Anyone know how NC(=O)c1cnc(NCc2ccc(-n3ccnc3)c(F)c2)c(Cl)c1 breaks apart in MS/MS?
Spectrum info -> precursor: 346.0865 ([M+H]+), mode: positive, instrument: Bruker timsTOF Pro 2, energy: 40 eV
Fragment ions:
strong (>30%): 176.0752 [C10H9FN2+]
medium (5-30%): 148.0564 175.0673 [C10H8FN2+] 346.0875 [C16H14ClFN5O+]
weak (<5%): 156.0688 329.0610 [C16H11ClFN4O+]
Ion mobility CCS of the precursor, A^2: 184.5
